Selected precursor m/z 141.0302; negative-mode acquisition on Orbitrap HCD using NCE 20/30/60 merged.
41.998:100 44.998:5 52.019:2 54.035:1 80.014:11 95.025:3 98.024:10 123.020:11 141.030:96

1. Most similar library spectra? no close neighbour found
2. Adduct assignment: [M-H]-
3. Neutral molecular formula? C5H6N2O3
4. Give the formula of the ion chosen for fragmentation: C5H5N2O3-
5. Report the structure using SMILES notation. O=c1[nH]cc(CO)c(=O)[nH]1
6. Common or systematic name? 5-Hydroxymethyluracil
